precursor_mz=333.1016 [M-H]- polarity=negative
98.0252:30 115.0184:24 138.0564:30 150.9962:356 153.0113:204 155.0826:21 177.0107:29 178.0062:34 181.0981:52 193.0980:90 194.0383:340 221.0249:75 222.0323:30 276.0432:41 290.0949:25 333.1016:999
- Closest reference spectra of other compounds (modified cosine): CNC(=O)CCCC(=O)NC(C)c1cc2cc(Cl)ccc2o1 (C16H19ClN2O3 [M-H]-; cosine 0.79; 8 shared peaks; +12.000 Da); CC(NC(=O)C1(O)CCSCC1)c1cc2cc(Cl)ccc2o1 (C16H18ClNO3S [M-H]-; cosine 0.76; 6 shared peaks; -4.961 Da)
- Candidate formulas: C17H19ClN2O3 (+1.4 ppm), C17H22Cl2F2 (+6.6 ppm), C10H24ClFN4OS2 (+7.4 ppm); 80 CHNOPSFCl formulas within 10 ppm
- State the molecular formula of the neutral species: C17H19ClN2O3
- Connectivity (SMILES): CCN1CC(C(=O)NC(C)c2cc3cc(Cl)ccc3o2)CC1=O
- Which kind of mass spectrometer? Bruker timsTOF Pro 2
- Collision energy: 20/40/60 eV combined
- CCS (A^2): 186.9
